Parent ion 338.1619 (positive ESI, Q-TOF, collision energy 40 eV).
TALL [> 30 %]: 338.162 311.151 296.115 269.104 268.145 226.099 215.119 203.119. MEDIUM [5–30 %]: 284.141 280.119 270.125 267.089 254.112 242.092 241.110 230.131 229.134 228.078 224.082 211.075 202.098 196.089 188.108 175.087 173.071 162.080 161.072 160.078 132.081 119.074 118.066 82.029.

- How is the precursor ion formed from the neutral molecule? [M+H]+
- What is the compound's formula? C18H19N5O2
- Can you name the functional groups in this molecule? lactam; aniline nitrogen; benzene ring; pyrimidine
- Proposed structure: CCCN1C(=O)CCc2cc(Nc3ncnc4onc(C)c34)ccc21
